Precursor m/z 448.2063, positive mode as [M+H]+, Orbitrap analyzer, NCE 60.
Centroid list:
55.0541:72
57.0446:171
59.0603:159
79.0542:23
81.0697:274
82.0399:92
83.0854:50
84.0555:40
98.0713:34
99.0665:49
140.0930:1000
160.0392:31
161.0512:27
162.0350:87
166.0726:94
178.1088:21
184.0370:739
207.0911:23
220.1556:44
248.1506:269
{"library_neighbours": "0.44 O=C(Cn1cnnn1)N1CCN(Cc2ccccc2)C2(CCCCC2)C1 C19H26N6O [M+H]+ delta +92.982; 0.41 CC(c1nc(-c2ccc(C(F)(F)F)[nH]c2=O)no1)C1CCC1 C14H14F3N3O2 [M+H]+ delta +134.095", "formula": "C21H24F3N7O", "smiles": "CNc1nc(C)nc(NC2CCCC(C(=O)NCc3ccc(C#N)cc3C(F)(F)F)C2)n1"}
